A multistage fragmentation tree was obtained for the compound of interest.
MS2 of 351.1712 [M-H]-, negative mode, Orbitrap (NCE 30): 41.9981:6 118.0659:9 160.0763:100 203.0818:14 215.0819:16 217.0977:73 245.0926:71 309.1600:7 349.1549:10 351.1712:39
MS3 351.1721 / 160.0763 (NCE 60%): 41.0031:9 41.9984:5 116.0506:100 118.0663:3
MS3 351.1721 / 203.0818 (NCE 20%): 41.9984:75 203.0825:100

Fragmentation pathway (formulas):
C21H23N2O3-, minus C11H13NO2 gives C10H10NO-
C21H23N2O3-, minus C10H12O gives C11H11N2O2-
Formula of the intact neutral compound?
C21H24N2O3
Deduced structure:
CC(=O)N1CCc2cc(C(=O)NCC(O)c3cc(C)cc(C)c3)ccc21
